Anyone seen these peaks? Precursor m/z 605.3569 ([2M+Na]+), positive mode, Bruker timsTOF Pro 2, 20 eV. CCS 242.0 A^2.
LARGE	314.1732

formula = C17H25NO3
